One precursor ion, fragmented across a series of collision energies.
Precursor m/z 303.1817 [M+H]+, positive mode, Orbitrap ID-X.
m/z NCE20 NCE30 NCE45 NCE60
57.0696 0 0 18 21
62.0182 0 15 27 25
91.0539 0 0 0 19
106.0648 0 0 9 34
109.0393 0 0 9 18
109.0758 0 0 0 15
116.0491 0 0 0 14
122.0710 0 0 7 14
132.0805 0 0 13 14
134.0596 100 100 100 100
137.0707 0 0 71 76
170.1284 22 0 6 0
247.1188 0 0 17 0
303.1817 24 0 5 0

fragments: 247.1188 C12H15N4O2+; 170.1284 C8H16N3O+; 137.0707 C7H9N2O+; 134.0596 C8H8NO+; 132.0805 C9H10N+; 122.0710 C6H8N3+; 116.0491 C8H6N+; 109.0758 C6H9N2+
formula: C16H22N4O2
smiles: CNc1ccccc1C(=O)N1CCC(N2CCNC2=O)CC1
name: 1-{1-[2-(methylamino)benzoyl]piperidin-4-yl}imidazolidin-2-one
